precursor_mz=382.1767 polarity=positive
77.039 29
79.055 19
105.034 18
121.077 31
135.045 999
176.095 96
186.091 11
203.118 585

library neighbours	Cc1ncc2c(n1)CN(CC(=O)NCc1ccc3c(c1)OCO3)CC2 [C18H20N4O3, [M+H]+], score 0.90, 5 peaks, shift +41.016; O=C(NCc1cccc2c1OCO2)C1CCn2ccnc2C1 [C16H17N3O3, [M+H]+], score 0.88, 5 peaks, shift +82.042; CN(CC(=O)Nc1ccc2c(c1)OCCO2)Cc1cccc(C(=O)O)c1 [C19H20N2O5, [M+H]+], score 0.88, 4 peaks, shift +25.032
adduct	[M+H]+
formula	C21H23N3O4
fragments	203.118 C12H15N2O+; 176.095 C10H12N2O+; 135.045 C8H7O2+; 121.077 C7H9N2+
smiles	CC(Nc1ccc(N2CCCC2=O)cc1)C(=O)NCc1ccc2c(c1)OCO2
name	N-[(1,3-dioxaindan-5-yl)methyl]-2-{[4-(2-oxopyrrolidin-1-yl)phenyl]amino}propanamide
instrument	Bruker timsTOF Pro 2
collision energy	40 eV
ccs	199.2
